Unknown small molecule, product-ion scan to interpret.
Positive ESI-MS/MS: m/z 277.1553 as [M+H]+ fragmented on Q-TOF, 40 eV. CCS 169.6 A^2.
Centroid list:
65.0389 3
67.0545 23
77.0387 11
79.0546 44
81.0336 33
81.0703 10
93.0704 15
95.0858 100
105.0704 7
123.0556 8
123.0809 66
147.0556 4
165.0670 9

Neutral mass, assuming [M+H]+: 277.1553 - 1.0073 = 276.1480 Da.
Candidates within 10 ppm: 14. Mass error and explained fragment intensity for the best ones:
C8H20N8OS -0.2 ppm, 99%
C15H20N2O3 +2.3 ppm, 100%
C9H21N6O2P +6.0 ppm, 96%
Result: C15H20N2O3 (+2.3 ppm, RDBE 7). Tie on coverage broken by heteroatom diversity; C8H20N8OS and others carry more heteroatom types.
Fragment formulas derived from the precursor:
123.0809 C8H11O+, loss of C7H10N2O2
95.0858 C7H11+, loss of C8H10N2O3
81.0336 C5H5O+, loss of C10H16N2O2
79.0546 C6H7+, loss of C9H14N2O3
67.0545 C5H7+, loss of C10H14N2O3
Spectrum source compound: COC(=O)c1[nH]c(C)cc1NC(=O)C1C2CCCCC21, C15H20N2O3.
